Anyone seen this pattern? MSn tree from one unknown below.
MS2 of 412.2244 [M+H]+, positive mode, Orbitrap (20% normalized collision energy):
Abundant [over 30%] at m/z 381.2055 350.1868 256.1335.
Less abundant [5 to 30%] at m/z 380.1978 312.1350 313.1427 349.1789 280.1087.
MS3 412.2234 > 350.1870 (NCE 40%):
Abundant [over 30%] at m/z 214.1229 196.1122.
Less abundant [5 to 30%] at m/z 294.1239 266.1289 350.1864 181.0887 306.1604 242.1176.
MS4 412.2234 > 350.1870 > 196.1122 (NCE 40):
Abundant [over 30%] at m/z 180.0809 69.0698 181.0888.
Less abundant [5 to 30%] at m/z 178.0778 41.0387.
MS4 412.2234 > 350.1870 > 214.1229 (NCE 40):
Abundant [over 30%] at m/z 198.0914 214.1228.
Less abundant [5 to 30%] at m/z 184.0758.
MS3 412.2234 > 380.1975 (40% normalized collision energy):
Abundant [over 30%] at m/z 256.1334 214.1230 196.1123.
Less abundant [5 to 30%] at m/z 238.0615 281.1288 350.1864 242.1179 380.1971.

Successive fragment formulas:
C23H30N3O4+ -(C2H6O2)-> C21H24N3O2+ -(C7H10N2O2)-> C14H14N+
C23H30N3O4+ -(C2H6O2)-> C21H24N3O2+ -(C7H8N2O)-> C14H16NO+
C23H30N3O4+ -(CH4O)-> C22H26N3O3+
What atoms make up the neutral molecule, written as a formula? C23H29N3O4. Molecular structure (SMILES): C=CC(C)(C)C12C=C(OC)C(=O)N3C(C(C)C)C(=O)NC31N(OC)c1ccccc12.
